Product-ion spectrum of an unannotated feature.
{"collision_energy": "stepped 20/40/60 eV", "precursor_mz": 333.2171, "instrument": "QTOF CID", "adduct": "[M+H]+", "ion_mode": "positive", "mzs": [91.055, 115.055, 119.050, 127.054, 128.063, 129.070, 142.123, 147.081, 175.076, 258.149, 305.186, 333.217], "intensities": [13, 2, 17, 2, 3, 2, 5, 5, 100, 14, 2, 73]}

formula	C19H28N2O3
name	2-{methyl[(2R,3R)-2-methyl-1-[3-(oxolan-3-yl)benzoyl]pyrrolidin-3-yl]amino}ethan-1-ol
smiles	CC1C(N(C)CCO)CCN1C(=O)c1cccc(C2CCOC2)c1
